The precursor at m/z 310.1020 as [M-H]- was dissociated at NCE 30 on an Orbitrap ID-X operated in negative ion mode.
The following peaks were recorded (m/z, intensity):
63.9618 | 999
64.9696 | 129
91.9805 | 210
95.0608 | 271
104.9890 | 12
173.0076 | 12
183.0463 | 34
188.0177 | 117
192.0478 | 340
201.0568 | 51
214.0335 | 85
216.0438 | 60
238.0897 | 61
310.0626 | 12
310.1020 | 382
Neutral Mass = 311.1104
Formula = C14H18FN3O2S
Fragments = 95.0608 C5H7N2-, 91.9805 CH2NO2S-, 63.9618 O2S-
Rdbe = 7
Smiles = Cc1cc(C)n(CCNS(=O)(=O)Cc2cccc(F)c2)n1
